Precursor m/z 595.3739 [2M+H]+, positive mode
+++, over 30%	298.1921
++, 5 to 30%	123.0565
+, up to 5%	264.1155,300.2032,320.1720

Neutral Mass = 297.1841
Formula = C18H23N3O
Groups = amide, benzene ring, piperidine, pyrazole
Smiles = CCn1ccc(C(=O)N2CCC(Cc3ccccc3)CC2)n1
Instrument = Bruker timsTOF Pro 2
Collision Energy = 20/40/60 eV combined
Ccs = 247.6
